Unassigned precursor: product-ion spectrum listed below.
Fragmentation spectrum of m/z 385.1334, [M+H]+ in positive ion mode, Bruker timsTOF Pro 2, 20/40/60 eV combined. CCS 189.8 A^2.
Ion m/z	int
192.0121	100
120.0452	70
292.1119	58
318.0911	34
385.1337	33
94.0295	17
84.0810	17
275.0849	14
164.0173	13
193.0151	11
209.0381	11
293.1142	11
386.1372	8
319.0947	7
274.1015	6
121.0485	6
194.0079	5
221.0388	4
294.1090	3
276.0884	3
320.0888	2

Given [M+H]+, one obtains M = 385.1334 - 1.0073 = 384.1261 Da.
Formula: C19H20N4O3S, +1.3 ppm, RDBE 12 (one of 134 candidates at 10 ppm).
MS2 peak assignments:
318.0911 C15H16N3O3S+, loss of C4H5N
292.1119 C14H18N3O2S+, loss of C5H3NO
275.0849 C14H15N2O2S+, loss of C5H6N2O
209.0381 C9H9N2O2S+, loss of C10H12N2O
192.0121 C9H6NO2S+, loss of C10H15N3O
164.0173 C8H6NOS+, loss of C11H15N3O2
120.0452 C7H6NO+, loss of C12H15N3O2S
94.0295 C5H4NO+, loss of C14H17N3O2S
84.0810 C5H10N+, loss of C14H11N3O3S; tetrahydropyridinium (piperidine type)
Explained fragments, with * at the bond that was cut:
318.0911 *C(=O)NC1CCN(C(=O)c2csc(-c3ccc(C)o3)n2)CC1
292.1119 *NC1CCN(C(=O)c2csc(-c3ccc(C)o3)n2)CC1
275.0849 *C1CCN(C(=O)c2csc(-c3ccc(C)o3)n2)CC1
209.0381 *N(*)C(=O)c1csc(-c2ccc(C)o2)n1
Assigned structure Cc1ccc(-c2nc(C(=O)N3CCC(NC(=O)c4ccc[nH]4)CC3)cs2)o1; molecular formula C19H20N4O3S.
